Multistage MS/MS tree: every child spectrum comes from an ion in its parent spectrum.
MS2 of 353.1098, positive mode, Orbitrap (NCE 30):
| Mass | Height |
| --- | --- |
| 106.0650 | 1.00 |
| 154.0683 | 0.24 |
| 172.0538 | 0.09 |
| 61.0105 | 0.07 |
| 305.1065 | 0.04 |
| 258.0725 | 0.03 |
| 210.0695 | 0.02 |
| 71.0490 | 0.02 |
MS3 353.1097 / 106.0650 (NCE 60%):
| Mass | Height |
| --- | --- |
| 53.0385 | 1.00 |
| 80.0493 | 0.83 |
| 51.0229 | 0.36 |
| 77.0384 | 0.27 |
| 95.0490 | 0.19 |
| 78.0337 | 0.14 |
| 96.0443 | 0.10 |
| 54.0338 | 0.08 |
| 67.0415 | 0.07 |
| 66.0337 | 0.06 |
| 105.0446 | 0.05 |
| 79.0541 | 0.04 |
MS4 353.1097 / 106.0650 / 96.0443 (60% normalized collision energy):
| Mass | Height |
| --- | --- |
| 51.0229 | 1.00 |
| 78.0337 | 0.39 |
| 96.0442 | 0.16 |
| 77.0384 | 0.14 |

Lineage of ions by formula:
C15H21N4O2S2+, minus C8H13N3O2S2 gives C7H8N+
{"adduct": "[M+H]+", "formula": "C15H20N4O2S2", "smiles": "CSCCC(C(=O)Nc1nnc(C2CCCO2)s1)n1cccc1"}
